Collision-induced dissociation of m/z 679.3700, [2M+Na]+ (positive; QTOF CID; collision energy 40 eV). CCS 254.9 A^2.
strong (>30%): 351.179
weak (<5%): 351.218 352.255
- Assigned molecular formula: C18H24N4O2
